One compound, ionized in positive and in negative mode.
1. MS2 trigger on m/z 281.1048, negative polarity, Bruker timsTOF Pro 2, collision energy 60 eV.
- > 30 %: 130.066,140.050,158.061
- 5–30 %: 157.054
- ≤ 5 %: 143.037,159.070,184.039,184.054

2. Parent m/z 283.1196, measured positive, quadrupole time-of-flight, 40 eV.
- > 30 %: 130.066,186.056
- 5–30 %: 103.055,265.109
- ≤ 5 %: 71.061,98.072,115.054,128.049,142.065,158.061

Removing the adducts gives 282.1121 from 281.1048 as [M-H]-, 282.1123 from 283.1196 as [M+H]+.
{"formula": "C15H14N4O2", "fragments": "from the [M-H]- precursor, 158.061 C10H8NO-, 140.050 C10H6N-, 130.066 C9H8N-", "smiles": "Cc1c(C(=O)Nc2cnn(C)c2)c(O)nc2ccccc12"}
